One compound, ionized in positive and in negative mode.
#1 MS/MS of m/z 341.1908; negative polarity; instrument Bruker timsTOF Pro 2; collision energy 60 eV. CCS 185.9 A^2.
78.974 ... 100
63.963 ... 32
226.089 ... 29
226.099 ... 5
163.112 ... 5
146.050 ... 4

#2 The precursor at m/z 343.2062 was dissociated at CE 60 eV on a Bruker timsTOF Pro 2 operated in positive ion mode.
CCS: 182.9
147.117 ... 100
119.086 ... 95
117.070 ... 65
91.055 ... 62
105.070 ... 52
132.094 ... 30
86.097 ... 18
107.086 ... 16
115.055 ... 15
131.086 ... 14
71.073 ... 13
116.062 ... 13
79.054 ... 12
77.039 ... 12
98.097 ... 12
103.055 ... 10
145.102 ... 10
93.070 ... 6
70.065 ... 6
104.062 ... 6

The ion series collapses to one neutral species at 342.1981 from 341.1908 as [M-H]-; 342.1989 from 343.2062 as [M+H]+.
Formula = C17H30N2O3S
Fragments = from the [M-H]- precursor, 226.089 C11H16NO2S-, 78.974 HNO2S-, 63.963 O2S-
Smiles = Cc1c(C)c(C)c(S(=O)(=O)NCC(C)(O)CN(C)C)c(C)c1C
Name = 1-(dimethylamino)-2-[(2,3,4,5,6-pentamethylbenzenesulfonamido)methyl]propan-2-ol
